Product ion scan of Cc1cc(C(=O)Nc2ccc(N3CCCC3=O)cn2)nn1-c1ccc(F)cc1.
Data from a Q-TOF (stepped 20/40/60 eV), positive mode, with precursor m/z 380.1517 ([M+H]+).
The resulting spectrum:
over 30%: 203.0624 [C11H8FN2O+]	380.1529 [C20H19FN5O2+]
5 to 30%: 134.0403	160.0434 [C9H5FN2+]	161.0712 [C9H9N2O+]	362.1421 [C20H17FN5O+]
up to 5%: 148.0560
